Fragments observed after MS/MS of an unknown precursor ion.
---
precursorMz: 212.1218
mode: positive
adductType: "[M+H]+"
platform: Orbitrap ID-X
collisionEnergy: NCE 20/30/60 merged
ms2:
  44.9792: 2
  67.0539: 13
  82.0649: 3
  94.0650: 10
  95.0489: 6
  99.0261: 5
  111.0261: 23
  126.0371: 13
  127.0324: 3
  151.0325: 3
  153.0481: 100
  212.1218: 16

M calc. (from [M+H]+): 212.1218 - 1.0073 = 211.1145 Da
The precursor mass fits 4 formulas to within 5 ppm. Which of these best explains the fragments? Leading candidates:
C10H17N3S +1.0 ppm, 97%
C9H19ClFNO +2.9 ppm, 57%
C8H19FNO2P +3.7 ppm, 0%
C7H18FN3OS -4.4 ppm, 1%
Discriminating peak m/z 126.0371: C10H17N3S explains as C6H8NS+; C9H19ClFNO has no candidate.
The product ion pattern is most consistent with C10H17N3S (mass error +1.0 ppm, RDBE 4).
Interpreting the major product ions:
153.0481 C7H9N2S+, loss of C3H9N
151.0325 C7H7N2S+, loss of C3H11N
126.0371 C6H8NS+, loss of C4H10N2
67.0539 C5H7+, loss of C5H11N3S
Candidate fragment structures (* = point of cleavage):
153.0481 *C1CCc2nc(N)sc2C1
151.0325 *C1CCc2nc(N)sc2C1
Identified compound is pramipexole; C10H17N3S; CCCNC1CCc2nc(N)sc2C1
Which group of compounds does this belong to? Organonitrogen compounds / Amines
